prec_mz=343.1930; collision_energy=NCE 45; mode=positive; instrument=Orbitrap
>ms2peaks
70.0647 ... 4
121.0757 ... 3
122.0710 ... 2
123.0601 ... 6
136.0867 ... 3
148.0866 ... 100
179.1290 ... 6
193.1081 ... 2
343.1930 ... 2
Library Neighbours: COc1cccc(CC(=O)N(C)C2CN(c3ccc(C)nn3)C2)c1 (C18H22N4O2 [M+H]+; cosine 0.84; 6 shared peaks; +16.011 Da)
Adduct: [M+H]+
Formula: C19H23FN4O
Groups: amide; benzene ring; aryl fluoride
Smiles: Cc1ccc(N2CC(N(C)C(=O)CCc3ccc(F)c(C)c3)C2)nn1
